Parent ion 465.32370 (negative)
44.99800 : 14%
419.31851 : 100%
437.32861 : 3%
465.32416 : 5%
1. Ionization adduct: [M+HCOO]-
2. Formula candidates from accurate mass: C27H40N4 (+0.5 ppm), C17H38F2N10 (+1.4 ppm), C19H44N6O2S (+2.0 ppm), C26H44O4 (+3.7 ppm); 11 CHNOPSFCl formulas within 5 ppm
3. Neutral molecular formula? C26H44O4
4. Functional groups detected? carboxylic acid; alcohol; steroid-type tetracycle
5. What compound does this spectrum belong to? Obeticholic acid
6. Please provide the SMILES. CCC1C(O)C2C3CCC(C(C)CCC(=O)O)C3(C)CCC2C2(C)CCC(O)CC12
7. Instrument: Orbitrap ID-X
8. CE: NCE 15
